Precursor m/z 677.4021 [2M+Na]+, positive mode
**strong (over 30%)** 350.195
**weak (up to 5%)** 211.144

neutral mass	327.2059
formula	C18H25N5O
smiles	Cc1c(C(=O)NCc2ncccc2N(C)C)cnn1C1CCCC1
instrument	Bruker timsTOF Pro 2
collision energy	40 eV
ccs	275.9
